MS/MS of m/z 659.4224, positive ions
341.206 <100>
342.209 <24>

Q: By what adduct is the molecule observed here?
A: [2M+Na]+
Q: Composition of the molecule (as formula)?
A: C16H26N6O
Q: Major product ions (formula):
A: 341.206 C16H26N6NaO+
Q: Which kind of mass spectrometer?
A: Bruker timsTOF Pro 2
Q: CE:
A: stepped 20/40/60 eV
Q: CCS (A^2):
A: 249.2
